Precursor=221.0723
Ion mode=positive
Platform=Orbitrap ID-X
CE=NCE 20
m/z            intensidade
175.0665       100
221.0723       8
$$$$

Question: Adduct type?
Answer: [M+H]+
Question: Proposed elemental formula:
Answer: C11H9FN2O2
Question: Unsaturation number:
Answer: 8
Question: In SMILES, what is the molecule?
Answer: O=C(O)Cc1ccn(-c2ccc(F)cc2)n1
